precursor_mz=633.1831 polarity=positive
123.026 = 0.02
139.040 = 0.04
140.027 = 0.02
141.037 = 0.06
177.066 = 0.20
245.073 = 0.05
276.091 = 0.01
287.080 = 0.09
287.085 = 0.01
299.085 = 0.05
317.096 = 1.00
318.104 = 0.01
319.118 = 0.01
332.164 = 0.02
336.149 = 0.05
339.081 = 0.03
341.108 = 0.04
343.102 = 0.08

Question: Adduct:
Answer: [2M+H]+
Question: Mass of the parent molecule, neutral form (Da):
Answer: 316.0882
Question: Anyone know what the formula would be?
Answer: C16H16N2O3S
Question: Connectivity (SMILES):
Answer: C1OCCc2sc(C(=O)Nc3cccc(NC(C)=O)c3)cc21
Question: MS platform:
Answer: Bruker timsTOF Pro 2
Question: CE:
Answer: 40 eV
Question: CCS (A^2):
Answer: 239.4
